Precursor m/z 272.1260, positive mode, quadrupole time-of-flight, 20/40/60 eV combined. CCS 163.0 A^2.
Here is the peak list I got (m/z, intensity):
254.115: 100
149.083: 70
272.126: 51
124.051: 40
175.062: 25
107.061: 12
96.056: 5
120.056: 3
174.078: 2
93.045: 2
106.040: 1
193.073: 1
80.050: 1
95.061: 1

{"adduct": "[M+H]+", "neutral_mass": "271.1182", "precursor_ion": "C12H14N7O+", "fragments": "254.115 C12H12N7+; 175.062 C8H7N4O+; 149.083 C7H9N4+; 124.051 C5H6N3O+; 96.056 C4H6N3+", "neutral_losses": "H2O (water) to 254.115", "formula": "C12H13N7O", "rdbe": "10", "groups": "amide; pyrazole; pyrimidine", "smiles": "Cc1cc(C)n2nc(C(=O)Nc3ccn(C)n3)nc2n1"}
